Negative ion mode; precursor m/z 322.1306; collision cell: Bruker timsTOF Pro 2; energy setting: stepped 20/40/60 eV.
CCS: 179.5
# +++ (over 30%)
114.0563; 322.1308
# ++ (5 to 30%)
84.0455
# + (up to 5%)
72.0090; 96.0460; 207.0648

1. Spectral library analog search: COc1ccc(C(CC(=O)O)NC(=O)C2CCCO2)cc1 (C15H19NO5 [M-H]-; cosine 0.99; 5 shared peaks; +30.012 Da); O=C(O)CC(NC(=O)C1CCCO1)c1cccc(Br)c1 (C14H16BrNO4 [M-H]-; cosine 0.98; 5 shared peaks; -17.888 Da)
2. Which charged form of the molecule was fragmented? [M-H]-
3. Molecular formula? C16H21NO6
4. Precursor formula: C16H20NO6-
5. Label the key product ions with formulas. 114.0563 C5H8NO2-; 84.0455 C4H6NO-; 72.0090 C2H2NO2-
6. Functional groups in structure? carboxylic acid; amide; methoxy; benzene ring
7. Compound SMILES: COc1ccc(C(CC(=O)O)NC(=O)C2CCCO2)cc1OC
